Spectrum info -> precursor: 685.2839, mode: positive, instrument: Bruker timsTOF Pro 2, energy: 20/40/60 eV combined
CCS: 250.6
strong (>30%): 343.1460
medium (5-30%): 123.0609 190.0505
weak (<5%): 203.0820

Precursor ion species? [2M+H]+. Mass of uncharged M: 342.1380. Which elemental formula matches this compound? C19H19FN2O3. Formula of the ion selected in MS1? C38H39F2N4O6+. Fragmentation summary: 123.0609 C8H8F+. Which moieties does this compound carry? amide; lactam; benzene ring; aryl fluoride. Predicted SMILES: Cc1ccc(F)c(CN(C)C(=O)c2ccc3c(c2)C(=O)NCCO3)c1.
